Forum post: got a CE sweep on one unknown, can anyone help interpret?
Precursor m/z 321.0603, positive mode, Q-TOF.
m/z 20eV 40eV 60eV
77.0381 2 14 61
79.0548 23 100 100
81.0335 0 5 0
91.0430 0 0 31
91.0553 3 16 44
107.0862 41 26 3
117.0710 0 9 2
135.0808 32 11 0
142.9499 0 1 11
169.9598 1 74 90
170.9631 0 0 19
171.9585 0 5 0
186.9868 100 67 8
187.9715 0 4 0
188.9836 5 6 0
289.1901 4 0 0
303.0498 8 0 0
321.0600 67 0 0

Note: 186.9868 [C6H8BrN2+] is the top peak at low CE, replaced by 79.0548 [C6H7+] once the energy is high.
Which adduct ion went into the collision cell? [M+H-NH3]+. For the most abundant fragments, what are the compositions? 186.9868 C6H8BrN2+, 169.9598 C6H5BrN+, 135.0808 C9H11O+, 107.0862 C8H11+, 91.0553 C7H7+, 91.0430 C6H5N+, 79.0548 C6H7+, 77.0381 C6H5+. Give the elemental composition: C15H20BrN3O. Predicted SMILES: NC1CCC2(CC1)CC2C(=O)NCc1ncccc1Br.
